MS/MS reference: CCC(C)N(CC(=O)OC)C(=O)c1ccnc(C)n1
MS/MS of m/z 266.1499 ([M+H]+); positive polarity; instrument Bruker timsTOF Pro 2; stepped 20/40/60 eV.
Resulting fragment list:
large:
93.045 95.060 150.067 210.088 266.151
medium:
121.040 122.072 123.056 144.103 149.059 164.082 178.062
small:
66.034 78.034 79.029 84.081 179.142 192.077 206.130
Collision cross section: 163.2
